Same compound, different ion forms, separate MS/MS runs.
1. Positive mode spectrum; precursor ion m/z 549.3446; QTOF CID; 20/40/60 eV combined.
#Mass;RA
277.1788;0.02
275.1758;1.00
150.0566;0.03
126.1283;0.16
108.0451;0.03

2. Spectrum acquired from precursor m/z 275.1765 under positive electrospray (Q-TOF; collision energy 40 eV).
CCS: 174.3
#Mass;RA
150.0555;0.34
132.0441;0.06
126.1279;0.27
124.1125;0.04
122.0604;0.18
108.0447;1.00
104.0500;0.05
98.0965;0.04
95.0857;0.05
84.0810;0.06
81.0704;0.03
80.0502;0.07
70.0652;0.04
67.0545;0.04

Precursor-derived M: 274.1687 from 549.3446 as [2M+H]+; 274.1692 from 275.1765 as [M+H]+.
Formula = C16H22N2O2
Fragments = from the [M+H]+ precursor, 150.0555 C8H8NO2+; 126.1279 C8H16N+; 122.0604 C7H8NO+; 108.0447 C6H6NO+; 80.0502 C5H6N+
Smiles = O=C(CCc1ccc(=O)[nH]c1)N1CCCC(C2CC2)C1
